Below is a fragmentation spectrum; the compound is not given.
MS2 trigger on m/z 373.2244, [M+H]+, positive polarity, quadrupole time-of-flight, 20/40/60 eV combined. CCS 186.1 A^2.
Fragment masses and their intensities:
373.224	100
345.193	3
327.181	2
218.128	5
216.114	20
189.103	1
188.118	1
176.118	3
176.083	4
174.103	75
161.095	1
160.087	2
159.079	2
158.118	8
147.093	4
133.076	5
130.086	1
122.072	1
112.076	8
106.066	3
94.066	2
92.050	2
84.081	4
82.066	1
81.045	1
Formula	C20H28N4O3
Smiles	CCOC(=O)C1CCN(C(=O)CCc2c(C)nc3cc(C)nn3c2C)CC1
